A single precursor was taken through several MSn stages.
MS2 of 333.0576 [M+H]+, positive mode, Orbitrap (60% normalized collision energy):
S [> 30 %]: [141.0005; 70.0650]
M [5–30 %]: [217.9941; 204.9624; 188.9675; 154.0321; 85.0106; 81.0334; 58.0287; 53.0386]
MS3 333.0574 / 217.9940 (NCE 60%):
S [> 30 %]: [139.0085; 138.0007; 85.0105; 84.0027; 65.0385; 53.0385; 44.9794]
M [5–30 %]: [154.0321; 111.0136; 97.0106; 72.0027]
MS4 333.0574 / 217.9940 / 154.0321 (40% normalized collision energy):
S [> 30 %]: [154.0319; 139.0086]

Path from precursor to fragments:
C12H17N2O5S2+, minus C5H9NO2 gives C7H8NO3S2+
Q: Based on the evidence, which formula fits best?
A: C12H16N2O5S2
Q: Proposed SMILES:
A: CNC(=O)C1CCCN1S(=O)(=O)c1c(C)csc1C(=O)O
